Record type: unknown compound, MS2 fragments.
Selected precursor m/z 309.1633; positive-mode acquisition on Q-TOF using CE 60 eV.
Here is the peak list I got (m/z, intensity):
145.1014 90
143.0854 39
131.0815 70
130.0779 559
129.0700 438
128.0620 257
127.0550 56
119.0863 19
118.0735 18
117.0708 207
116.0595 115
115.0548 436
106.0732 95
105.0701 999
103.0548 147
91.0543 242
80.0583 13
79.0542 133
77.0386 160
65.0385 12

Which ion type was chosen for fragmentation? [M+H]+
Top-ranked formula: C16H24N2O2S
Which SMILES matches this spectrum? Cc1ccc(C(NCCN2CCCS2(=O)=O)C2CC2)cc1
Which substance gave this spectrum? 2-(2-{[cyclopropyl(4-methylphenyl)methyl]amino}ethyl)-1lambda6,2-thiazolidine-1,1-dione
